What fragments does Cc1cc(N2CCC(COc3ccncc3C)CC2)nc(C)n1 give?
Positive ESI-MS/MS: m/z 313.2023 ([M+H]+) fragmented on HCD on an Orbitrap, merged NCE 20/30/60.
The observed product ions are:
69.069 2; 107.060 5; 108.068 3; 124.086 2; 136.086 22; 150.102 8; 151.110 2; 162.102 3; 176.118 8; 204.149 100; 313.202 8
